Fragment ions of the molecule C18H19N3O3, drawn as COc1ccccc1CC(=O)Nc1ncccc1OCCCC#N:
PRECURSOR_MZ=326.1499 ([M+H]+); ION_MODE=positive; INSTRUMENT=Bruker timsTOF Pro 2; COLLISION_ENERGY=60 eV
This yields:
82.053|0.09 84.045|0.03 91.055|1.00
93.045|0.20 93.071|0.03 94.029|0.16
110.048|0.51 111.056|0.79 121.065|0.11
178.098|0.05
